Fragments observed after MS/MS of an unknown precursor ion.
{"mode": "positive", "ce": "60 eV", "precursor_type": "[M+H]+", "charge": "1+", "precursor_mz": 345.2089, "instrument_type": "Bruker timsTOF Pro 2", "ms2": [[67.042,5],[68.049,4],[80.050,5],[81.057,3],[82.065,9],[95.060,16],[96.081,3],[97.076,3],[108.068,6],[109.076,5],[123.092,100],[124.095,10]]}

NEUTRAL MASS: 344.2012
PRECURSOR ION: C19H26FN4O+
FRAGMENTS: 123.092 C7H11N2+; 95.060 C5H7N2+; 82.065 C5H8N+
FORMULA: C19H25FN4O
RDBE: 9
GROUPS: amide; tertiary amine; benzene ring; piperidine; pyrazole; aryl fluoride
SMILES: CCc1nn(C)cc1CN1CCC(NC(=O)c2ccccc2F)CC1
